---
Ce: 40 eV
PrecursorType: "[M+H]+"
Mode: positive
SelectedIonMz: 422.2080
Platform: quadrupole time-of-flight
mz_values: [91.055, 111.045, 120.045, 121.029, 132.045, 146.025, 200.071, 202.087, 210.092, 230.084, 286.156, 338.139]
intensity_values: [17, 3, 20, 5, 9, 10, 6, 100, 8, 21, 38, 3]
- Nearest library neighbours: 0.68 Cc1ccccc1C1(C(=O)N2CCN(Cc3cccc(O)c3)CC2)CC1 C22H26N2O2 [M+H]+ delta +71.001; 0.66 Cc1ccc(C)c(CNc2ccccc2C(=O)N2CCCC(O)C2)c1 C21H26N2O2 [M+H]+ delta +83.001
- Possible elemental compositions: C24H27N3O4 (+1.3 ppm), C12H31N5O11 (-3.0 ppm), C16H32Cl2F3N5 (+4.8 ppm), C17H24FN9O3 (+5.0 ppm), C29H27NO2 (-8.2 ppm); 111 CHNOPSFCl formulas within 10 ppm
- Composition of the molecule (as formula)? C24H27N3O4
- Degrees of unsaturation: 13
- What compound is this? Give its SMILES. CC(C)c1noc(-c2ccc(NC(=O)C3(OCc4ccccc4)CCOCC3)cc2)n1
